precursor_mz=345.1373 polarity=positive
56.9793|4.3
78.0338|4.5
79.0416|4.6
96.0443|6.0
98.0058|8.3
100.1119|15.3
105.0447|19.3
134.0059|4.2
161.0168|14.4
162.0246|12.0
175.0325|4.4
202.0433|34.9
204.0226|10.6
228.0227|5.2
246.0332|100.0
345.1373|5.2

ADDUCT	[M+H]+
NEUTRAL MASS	344.1307
CANDIDATE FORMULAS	C17H20N4O2S (-2.0 ppm), C14H26F2O3S2 (+2.6 ppm), C18H26Cl2O2 (-2.8 ppm), C17H17F5N2 (-3.4 ppm); 34 CHNOPSFCl formulas within 5 ppm
FORMULA	C17H20N4O2S
SMILES	CC(=O)Nc1c(-c2ccccn2)nsc1C(=O)N1CCC(C)CC1
NAME	N-[5-(4-METHYLPIPERIDINE-1-CARBONYL)-3-(PYRIDIN-2-YL)-1,2-THIAZOL-4-YL]ACETAMIDE
INSTRUMENT	Orbitrap ID-X, MSn scans merged into one pseudo-MS2
COLLISION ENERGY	NCE 15/20/40/60 merged
